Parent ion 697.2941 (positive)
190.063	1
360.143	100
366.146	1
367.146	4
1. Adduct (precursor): [2M+Na]+
2. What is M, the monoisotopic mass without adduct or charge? 337.1539
3. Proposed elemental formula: C18H19N5O2
4. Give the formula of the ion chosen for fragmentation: C36H38N10NaO4+
5. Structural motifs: amide, benzene ring, pyrazole
6. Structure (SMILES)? Cc1cc(C)c(-c2cc(NC(=O)c3ccc(=O)n(C)n3)[nH]n2)cc1C
7. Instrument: Bruker timsTOF Pro 2
8. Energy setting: 20 eV
9. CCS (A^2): 284.3
